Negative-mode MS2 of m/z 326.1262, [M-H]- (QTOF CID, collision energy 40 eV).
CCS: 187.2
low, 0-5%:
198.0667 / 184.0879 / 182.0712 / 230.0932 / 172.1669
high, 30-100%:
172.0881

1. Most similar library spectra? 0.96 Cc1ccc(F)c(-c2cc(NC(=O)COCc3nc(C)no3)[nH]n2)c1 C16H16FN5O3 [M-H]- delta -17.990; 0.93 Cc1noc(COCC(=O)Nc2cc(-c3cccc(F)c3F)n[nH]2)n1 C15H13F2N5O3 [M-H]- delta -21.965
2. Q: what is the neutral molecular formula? C16H17N5O3
3. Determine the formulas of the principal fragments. 198.0667 C11H8N3O-; 184.0879 C11H10N3-; 172.0881 C10H10N3-
4. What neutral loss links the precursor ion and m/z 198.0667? C5H8N2O2
5. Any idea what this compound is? 2-[(3-methyl-1,2,4-oxadiazol-5-yl)methoxy]-N-[3-(2-methylphenyl)-1H-pyrazol-5-yl]acetamide
6. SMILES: Cc1noc(COCC(=O)Nc2cc(-c3ccccc3C)n[nH]2)n1
